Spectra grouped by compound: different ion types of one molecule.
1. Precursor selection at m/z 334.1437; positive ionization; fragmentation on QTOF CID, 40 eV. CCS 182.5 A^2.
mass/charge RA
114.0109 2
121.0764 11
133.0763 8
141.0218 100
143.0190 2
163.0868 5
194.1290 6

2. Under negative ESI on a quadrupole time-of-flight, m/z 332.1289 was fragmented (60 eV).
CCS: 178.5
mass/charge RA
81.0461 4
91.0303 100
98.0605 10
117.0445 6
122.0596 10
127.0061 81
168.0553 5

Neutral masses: 333.1364 from 334.1437 as [M+H]+; 333.1362 from 332.1289 as [M-H]-.
Based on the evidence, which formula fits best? C16H20ClN5O
Major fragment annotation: from the [M-H]- precursor, 127.0061 C5H4ClN2-; 122.0596 C7H8NO-; 117.0445 C7H5N2-; 98.0605 C5H8NO-; 91.0303 C5H3N2-
Proper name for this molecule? (5R,6S)-5-{[(3-chloropyridin-4-yl)amino]methyl}-1-methyl-6-(1-methyl-1H-pyrazol-4-yl)piperidin-2-one
SMILES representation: CN1C(=O)CCC(CNc2ccncc2Cl)C1c1cnn(C)c1
